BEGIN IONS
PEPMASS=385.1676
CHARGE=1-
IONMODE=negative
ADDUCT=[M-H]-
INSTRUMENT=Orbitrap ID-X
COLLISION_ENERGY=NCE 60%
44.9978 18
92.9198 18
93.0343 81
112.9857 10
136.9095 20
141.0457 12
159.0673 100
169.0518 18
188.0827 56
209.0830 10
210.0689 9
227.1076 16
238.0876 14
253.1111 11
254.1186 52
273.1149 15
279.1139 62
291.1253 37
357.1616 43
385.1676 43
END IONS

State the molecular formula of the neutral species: C23H22N4O2. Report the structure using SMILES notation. CC1(C)CC(=O)C2=C(C1)Nc1nc(-c3ccccc3)nn1C2c1cccc(O)c1.
